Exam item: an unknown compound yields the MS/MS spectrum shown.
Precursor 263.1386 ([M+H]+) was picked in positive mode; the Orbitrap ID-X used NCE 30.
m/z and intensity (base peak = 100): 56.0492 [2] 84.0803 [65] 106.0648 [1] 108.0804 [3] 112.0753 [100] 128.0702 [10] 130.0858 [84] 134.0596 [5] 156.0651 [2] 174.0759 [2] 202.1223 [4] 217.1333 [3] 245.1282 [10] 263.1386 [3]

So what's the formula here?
C14H18N2O3
Which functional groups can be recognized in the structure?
carboxylic acid, urea, benzene ring, piperidine
Give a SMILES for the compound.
Cc1cccc(NC(=O)N2CCCC(C(=O)O)C2)c1
Compound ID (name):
1-[(3-methylphenyl)carbamoyl]piperidine-3-carboxylic acid
